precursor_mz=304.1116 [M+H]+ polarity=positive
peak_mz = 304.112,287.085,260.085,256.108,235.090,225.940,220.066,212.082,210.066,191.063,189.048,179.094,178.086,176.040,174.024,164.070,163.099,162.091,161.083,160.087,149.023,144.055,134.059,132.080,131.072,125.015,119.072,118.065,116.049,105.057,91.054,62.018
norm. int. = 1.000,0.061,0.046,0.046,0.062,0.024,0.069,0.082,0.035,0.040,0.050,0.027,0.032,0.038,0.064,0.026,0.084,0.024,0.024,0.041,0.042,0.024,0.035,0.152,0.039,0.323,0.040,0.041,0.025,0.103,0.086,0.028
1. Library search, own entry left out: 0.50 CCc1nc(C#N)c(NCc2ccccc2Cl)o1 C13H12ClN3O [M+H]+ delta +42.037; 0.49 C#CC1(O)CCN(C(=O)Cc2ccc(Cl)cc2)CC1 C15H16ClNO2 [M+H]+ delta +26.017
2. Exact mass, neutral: 303.1041
3. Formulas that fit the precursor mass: C13H11F2N7 (-0.3 ppm), C15H17N3O2S (+0.6 ppm), C15H14F5N (-1.0 ppm), C12H21ClF3NS (+2.6 ppm), C10H17F4N3OS (+4.9 ppm); 22 CHNOPSFCl formulas within 5 ppm
4. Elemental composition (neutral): C15H17N3O2S
5. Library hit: 4-(4-{[2-(methylsulfanyl)-4-pyrimidinyl]oxy}phenyl)morpholine
6. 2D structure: CSc1nccc(Oc2ccc(N3CCOCC3)cc2)n1
7. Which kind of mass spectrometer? Orbitrap ID-X
8. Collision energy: NCE 20/45/60 merged
